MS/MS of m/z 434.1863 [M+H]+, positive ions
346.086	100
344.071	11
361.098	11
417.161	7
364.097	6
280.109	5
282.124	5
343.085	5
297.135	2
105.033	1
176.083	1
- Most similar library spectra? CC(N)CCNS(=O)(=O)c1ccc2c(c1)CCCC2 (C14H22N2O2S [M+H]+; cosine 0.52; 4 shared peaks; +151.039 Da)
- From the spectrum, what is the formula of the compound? C20H27N5O4S
- Identify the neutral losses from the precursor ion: H3N (ammonia) to 417.161; C4H11N (diethylamine) to 361.098
- What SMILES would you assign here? CCN(CC)C(=O)c1ccc(S(=O)(=O)N2CCCC(c3cc(C(N)=O)[nH]n3)C2)cc1
- Instrument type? Bruker timsTOF Pro 2
- CE: 40 eV
- Collision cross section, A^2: 285.5
